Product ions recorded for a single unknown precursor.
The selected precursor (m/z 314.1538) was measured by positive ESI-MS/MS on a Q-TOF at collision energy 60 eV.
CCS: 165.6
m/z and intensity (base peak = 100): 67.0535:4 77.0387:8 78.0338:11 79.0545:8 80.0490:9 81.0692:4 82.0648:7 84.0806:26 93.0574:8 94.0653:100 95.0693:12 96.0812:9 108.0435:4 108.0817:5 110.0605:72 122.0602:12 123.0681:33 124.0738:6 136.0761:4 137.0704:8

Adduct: [M+H]+
Neutral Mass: 313.1460
Precursor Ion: C14H24N3O3S+
Fragments: 123.0681 C7H9NO+, 122.0602 C7H8NO+, 110.0605 C6H8NO+, 96.0812 C6H10N+, 94.0653 C6H8N+, 84.0806 C5H10N+, 80.0490 C5H6N+, 78.0338 C5H4N+
Diagnostic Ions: 84.0806 = tetrahydropyridinium (piperidine type)
Formula: C14H23N3O3S
Rdbe: 5
Groups: tertiary amine; sulfonamide; pyridine; piperidine
Smiles: Cn1ccc(CN2CCCCC2CNS(C)(=O)=O)cc1=O
Name: N-({1-[(1-methyl-2-oxo-1,2-dihydropyridin-4-yl)methyl]piperidin-2-yl}methyl)methanesulfonamide
